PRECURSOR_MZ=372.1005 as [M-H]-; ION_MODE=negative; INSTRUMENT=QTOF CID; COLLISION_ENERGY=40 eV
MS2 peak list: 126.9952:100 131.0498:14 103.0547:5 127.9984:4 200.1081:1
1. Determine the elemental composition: C20H20ClNO4
2. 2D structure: O=C(O)c1ccccc1CCC(=O)N1CCC(Oc2ccccc2Cl)C1
